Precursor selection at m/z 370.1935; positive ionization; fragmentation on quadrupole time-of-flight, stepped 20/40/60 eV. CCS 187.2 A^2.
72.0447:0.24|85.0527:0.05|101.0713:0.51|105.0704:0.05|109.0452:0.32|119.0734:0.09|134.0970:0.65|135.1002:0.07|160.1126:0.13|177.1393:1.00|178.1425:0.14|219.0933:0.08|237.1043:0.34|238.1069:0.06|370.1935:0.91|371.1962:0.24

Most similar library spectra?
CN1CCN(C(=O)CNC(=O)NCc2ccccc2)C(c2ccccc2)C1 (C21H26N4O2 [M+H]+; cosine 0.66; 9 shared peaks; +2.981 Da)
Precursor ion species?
[M+H]+
What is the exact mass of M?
369.1853
Predicted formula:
C21H24FN3O2
Which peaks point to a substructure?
109.0452 = fluorobenzyl
Sum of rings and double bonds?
11
Please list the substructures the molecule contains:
amide, tertiary amine, benzene ring, piperazine, aryl fluoride
Compound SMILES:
CN1CCN(C(=O)CNC(=O)Cc2cccc(F)c2)C(c2ccccc2)C1
